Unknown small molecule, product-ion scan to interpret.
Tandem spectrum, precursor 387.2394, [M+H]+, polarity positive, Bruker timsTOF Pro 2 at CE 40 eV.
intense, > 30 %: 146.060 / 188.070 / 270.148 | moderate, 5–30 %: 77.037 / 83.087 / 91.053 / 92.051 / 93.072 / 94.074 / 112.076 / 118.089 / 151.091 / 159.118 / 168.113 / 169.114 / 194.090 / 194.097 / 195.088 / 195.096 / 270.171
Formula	C21H30N4O3
Smiles	Cc1noc(C2CCN(C(=O)NCc3cccc(COC(C)(C)C)c3)CC2)n1
Name	N-({3-[(tert-butoxy)methyl]phenyl}methyl)-4-(3-methyl-1,2,4-oxadiazol-5-yl)piperidine-1-carboxamide
